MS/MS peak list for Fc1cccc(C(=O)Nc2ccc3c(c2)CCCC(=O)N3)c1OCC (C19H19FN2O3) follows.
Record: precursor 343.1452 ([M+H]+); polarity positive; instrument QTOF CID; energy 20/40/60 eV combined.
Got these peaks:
Mz:83.0298 intensity:0.07 / Mz:131.0718 intensity:0.05 / Mz:139.0197 intensity:0.48 / Mz:139.0559 intensity:0.15 / Mz:158.0843 intensity:0.07 / Mz:159.0922 intensity:0.11 / Mz:167.0511 intensity:0.20 / Mz:176.0948 intensity:0.12 / Mz:177.1024 intensity:0.07 / Mz:185.0716 intensity:0.11 / Mz:203.0820 intensity:0.07 / Mz:343.1461 intensity:1.00
CCS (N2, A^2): 189.0
